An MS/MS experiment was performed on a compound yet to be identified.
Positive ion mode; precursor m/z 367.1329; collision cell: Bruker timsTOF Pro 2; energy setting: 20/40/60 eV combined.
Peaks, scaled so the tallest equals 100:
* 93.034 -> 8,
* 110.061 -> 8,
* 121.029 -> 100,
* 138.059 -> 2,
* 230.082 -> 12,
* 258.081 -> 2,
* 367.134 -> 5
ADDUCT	[M+H]+
NEUTRAL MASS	366.1249
PRECURSOR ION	C17H23N2O5S+
FRAGMENTS	230.082 C13H12NO3+, 121.029 C7H5O2+, 110.061 C6H8NO+
FORMULA	C17H22N2O5S
RDBE	8
SMILES	C(CCNC(=O)c1ccc(OCc2c(C)noc2C)cc1)S(C)(=O)=O
